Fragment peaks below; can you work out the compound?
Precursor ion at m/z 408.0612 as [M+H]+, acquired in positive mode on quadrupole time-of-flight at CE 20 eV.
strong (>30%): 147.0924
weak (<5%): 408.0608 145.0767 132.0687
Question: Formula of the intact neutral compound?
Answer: C18H18ClN3O2S2
Question: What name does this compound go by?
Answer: 5-chloro-N-[cyclopropyl(4-methylpyrimidin-2-yl)methyl]-2-methyl-1-benzothiophene-3-sulfonamide
Question: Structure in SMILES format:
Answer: Cc1ccnc(C(NS(=O)(=O)c2c(C)sc3ccc(Cl)cc23)C2CC2)n1
